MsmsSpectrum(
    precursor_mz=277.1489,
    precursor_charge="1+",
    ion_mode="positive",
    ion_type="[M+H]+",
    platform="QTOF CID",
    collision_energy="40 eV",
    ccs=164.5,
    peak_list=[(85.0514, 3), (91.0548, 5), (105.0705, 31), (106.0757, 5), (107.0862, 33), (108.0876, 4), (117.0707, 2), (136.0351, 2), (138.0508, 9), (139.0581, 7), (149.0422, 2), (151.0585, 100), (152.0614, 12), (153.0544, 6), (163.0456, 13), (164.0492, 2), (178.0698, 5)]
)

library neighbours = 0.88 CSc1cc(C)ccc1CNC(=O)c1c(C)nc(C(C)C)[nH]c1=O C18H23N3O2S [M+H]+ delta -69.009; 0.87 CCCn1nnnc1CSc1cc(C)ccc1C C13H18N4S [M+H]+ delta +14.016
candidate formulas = C8H19F3N4O3 (+2.5 ppm), C14H20N4S (+2.7 ppm), C16H18F2N2 (-7.9 ppm), C11H24N4S2 (-9.5 ppm), C6H19ClF2N8 (+9.8 ppm); 15 CHNOPSFCl formulas within 10 ppm
formula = C14H20N4S
precursor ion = C14H21N4S+
smiles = Cc1cc(SCc2nnnn2CCCC)ccc1C
